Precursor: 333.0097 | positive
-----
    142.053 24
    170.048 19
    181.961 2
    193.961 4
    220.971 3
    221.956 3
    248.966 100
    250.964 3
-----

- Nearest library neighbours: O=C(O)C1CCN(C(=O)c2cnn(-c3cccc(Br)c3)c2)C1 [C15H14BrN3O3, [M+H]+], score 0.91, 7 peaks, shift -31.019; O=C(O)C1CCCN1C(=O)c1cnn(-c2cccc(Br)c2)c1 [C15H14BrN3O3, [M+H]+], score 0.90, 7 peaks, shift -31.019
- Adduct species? [M+H]+
- Predicted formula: C12H9BrN6O
- What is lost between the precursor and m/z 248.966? C2H4N4
- Which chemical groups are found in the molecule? amide; benzene ring; pyrazole; aryl bromide
- Which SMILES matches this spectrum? O=C(Nc1nnc[nH]1)c1cnn(-c2ccc(Br)cc2)c1
- Which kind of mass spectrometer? Bruker timsTOF Pro 2
- Collision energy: 40 eV
- CCS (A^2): 175.2
